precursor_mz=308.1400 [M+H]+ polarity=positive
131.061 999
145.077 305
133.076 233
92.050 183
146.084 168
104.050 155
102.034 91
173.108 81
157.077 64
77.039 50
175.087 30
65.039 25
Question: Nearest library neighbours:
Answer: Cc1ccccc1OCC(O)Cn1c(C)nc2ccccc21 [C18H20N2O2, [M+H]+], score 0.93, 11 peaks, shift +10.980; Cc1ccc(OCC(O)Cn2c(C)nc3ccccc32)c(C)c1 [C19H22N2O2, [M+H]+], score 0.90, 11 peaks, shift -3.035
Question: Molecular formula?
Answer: C18H17N3O2
Question: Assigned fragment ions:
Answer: 146.084 C9H10N2+; 145.077 C9H9N2+; 133.076 C8H9N2+; 131.061 C8H7N2+; 92.050 C6H6N+
Question: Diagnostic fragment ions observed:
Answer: 77.039 = phenyl
Question: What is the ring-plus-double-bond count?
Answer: 12
Question: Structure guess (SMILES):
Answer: Cc1nc2ccccc2n1CC(O)COc1ccc(C#N)cc1
Question: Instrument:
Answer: Bruker timsTOF Pro 2
Question: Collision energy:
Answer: 60 eV
Question: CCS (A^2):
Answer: 179.5
